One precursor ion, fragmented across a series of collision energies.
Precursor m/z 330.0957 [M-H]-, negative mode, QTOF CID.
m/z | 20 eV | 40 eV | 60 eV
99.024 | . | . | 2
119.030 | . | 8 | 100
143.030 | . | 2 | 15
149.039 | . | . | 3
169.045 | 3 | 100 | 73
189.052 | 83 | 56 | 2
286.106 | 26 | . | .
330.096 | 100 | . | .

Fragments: 286.106 C17H14F2NO-, 189.052 C12H7F2-, 169.045 C12H6F-
Formula: C18H15F2NO3
Smiles: O=C(O)C1CCN(C(=O)c2ccc(-c3ccc(F)cc3)cc2F)C1
